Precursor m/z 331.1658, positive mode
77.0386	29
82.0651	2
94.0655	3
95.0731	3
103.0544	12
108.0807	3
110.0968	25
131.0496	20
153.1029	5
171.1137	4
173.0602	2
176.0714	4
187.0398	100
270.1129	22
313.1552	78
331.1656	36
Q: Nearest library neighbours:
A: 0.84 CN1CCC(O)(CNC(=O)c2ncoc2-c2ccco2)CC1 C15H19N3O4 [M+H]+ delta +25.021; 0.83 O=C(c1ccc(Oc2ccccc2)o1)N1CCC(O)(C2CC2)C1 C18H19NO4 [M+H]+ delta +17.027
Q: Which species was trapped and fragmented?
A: [M+H]+
Q: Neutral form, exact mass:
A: 330.1580
Q: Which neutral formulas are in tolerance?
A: C10H24ClFN6O3 (+0.8 ppm), C18H22N2O4 (+1.7 ppm), C14H29F2O2PS (-2.6 ppm), C16H27O5P (-3.3 ppm), C11H19FN8O3 (+6.4 ppm); 48 CHNOPSFCl formulas within 10 ppm
Q: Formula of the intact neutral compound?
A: C18H22N2O4
Q: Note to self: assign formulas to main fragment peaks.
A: 313.1552 C18H21N2O3+, 270.1129 C16H16NO3+, 187.0398 C11H7O3+, 110.0968 C7H12N+, 77.0386 C6H5+
Q: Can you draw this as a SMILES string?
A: c1(Oc2ccc(C(=O)NCC3(O)CCN(C)CC3)o2)ccccc1
Q: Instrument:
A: Bruker timsTOF Pro 2
Q: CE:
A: 20/40/60 eV combined
Q: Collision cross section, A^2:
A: 187.9
